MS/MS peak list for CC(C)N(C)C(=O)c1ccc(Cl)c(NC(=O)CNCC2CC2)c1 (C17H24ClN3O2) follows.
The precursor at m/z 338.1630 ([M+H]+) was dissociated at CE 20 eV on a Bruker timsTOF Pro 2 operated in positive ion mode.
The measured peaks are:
84.081 -> 35
175.051 -> 4
185.048 -> 4
211.027 -> 19
227.095 -> 100
242.070 -> 6
265.075 -> 7
284.116 -> 75
296.116 -> 3
338.163 -> 49
CCS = 185.7
